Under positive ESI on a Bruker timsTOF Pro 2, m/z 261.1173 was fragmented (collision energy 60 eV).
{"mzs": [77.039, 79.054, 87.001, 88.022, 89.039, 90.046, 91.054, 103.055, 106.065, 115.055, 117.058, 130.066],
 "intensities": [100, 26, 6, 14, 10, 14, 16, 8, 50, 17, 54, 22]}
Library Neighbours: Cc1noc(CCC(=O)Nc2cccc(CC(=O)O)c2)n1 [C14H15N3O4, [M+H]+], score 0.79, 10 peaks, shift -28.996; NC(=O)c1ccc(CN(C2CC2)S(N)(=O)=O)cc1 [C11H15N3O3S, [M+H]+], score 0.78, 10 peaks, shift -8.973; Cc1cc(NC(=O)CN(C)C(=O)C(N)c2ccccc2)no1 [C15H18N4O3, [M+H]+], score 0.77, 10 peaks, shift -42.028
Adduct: [M+H]+
Neutral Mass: 260.1096
Candidate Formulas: C13H16N4S (+1.8 ppm), C12H18ClFN2O (+3.3 ppm), C7H18F2N4O2S (-7.0 ppm), C15H17ClN2 (+7.7 ppm), C15H14F2N2 (-9.5 ppm); 17 CHNOPSFCl formulas within 10 ppm
Formula: C13H16N4S
Fragments: 117.058 C8H7N+, 106.065 C7H8N+, 77.039 C6H5+
Diagnostic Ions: 77.039 = phenyl
Smiles: CCc1nsc(N2CC(Nc3ccccc3)C2)n1
